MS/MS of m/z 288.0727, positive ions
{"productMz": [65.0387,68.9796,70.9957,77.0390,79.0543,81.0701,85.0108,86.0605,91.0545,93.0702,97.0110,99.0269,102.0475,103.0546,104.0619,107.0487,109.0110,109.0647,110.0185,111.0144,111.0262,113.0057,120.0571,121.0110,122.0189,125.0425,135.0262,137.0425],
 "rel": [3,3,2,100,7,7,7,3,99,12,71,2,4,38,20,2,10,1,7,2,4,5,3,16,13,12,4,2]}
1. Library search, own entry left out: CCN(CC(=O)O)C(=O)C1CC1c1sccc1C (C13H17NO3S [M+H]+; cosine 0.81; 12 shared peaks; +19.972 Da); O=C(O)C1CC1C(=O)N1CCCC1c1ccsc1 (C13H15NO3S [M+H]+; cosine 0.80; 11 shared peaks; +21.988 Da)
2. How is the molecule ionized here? [M+H]+
3. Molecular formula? C12H17NO3S2
4. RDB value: 5
5. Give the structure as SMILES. CC1(c2ccc(S(=O)(=O)N3CCOCC3)s2)CC1
6. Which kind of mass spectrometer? Bruker timsTOF Pro 2
7. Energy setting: 60 eV
8. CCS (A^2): 162.7
